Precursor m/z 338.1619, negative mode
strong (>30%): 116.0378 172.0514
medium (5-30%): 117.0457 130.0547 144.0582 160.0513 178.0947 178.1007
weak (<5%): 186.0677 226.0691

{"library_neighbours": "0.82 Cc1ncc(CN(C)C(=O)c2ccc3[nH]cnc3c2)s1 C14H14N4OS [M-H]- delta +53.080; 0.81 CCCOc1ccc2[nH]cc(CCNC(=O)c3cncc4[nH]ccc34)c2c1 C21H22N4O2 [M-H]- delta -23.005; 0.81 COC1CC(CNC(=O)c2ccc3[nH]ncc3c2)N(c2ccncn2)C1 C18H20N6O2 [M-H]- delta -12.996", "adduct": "[M-H]-", "neutral_mass": "339.1695", "candidate_formulas": "C15H25ClF3N3 (+0.8 ppm), C18H21N5O2 (-1.0 ppm), C12H27Cl2N7 (-3.9 ppm), C11H26N5O5P (+6.0 ppm), C18H26FNO2S (+6.9 ppm); 30 CHNOPSFCl formulas within 10 ppm", "formula": "C18H21N5O2", "fragments": "172.0514 C9H6N3O-; 130.0547 C8H6N2-; 116.0378 C7H4N2-", "groups": "amide; methoxy; benzene ring; pyrrolidine; pyrazole", "smiles": "COc1c(C2CCCN2C(=O)c2cccc3[nH]ncc23)c(C)nn1C", "name": "4-[2-(5-methoxy-1,3-dimethyl-1H-pyrazol-4-yl)pyrrolidine-1-carbonyl]-1H-indazole", "instrument": "Bruker timsTOF Pro 2", "collision_energy": "60 eV", "ccs": "176.8"}
